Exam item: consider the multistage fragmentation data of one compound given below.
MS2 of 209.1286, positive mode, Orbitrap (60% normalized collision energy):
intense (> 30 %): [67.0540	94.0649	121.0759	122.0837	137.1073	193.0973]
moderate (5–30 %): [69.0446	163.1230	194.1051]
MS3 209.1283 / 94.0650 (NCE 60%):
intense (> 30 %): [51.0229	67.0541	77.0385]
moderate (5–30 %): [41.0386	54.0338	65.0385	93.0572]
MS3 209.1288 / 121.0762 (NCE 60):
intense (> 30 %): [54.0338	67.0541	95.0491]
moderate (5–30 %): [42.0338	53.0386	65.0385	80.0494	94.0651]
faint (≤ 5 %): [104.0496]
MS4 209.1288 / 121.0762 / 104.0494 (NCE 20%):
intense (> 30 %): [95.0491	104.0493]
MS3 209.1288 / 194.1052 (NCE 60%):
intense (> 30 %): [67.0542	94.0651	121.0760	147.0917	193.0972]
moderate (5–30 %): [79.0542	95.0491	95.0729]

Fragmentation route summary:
C11H17N2O2+, minus C5H9NO2 gives C6H8N+
C11H17N2O2+, minus C4H8O2 gives C7H9N2+, minus H3N gives C7H6N+
C11H17N2O2+, minus CH3 gives C10H14N2O2+
1. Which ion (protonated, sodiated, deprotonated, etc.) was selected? [M+H]+
2. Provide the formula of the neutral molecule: C11H16N2O2
3. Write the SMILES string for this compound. CC(C)c1nc2c([nH]1)CC(C(=O)O)CC2
